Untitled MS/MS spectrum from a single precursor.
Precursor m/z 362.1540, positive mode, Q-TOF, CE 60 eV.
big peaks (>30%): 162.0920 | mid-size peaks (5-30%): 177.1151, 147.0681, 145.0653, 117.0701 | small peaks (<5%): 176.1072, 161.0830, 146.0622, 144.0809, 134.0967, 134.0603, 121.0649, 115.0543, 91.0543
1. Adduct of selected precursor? [M+H]+
2. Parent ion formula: C18H24N3O3S+
3. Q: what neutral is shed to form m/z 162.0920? C8H12N2O2S
4. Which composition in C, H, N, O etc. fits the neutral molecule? C18H23N3O3S
5. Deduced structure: C1CCN(S(=O)(=O)c2cn3c(n2)CCCC3)c2c(OC)ccc(C)c21
